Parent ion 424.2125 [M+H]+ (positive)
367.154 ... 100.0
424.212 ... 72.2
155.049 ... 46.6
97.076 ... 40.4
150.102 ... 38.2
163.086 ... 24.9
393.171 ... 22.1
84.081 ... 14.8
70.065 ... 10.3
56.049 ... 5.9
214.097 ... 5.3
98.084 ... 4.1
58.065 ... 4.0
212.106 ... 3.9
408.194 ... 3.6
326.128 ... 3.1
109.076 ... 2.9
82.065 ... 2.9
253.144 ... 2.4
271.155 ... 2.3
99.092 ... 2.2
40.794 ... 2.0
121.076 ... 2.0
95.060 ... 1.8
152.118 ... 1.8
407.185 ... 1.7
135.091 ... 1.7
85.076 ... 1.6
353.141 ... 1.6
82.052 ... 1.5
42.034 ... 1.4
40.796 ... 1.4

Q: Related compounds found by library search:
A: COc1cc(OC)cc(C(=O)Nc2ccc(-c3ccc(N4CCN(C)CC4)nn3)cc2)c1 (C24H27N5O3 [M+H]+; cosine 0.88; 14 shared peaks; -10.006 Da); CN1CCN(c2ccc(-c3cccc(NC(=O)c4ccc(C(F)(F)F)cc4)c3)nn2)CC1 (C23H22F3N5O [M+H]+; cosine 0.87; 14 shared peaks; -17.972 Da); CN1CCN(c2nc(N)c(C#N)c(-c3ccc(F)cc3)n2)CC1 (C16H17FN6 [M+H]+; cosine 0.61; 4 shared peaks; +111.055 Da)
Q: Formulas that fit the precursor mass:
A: C26H25N5O (-1.6 ppm), C23H31F2NO2S (+2.0 ppm), C15H30FN7O4S (-2.8 ppm), C14H28F2N9O2P (-4.6 ppm); 44 CHNOPSFCl formulas within 5 ppm
Q: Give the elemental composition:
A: C26H25N5O
Q: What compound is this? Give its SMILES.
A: CN1CCN(c2ccc(-c3ccc(NC(=O)c4cccc5ccccc45)cc3)nn2)CC1
Q: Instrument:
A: Orbitrap ID-X
Q: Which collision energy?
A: NCE 45
